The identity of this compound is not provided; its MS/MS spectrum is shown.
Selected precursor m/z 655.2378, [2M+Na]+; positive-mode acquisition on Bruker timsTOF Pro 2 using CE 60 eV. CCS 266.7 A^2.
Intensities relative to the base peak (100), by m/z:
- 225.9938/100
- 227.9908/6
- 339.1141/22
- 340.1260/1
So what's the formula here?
C17H20N2O2S
Canonical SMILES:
CCC1CCCCN1C(=O)c1ccc(-c2cccs2)[nH]c1=O
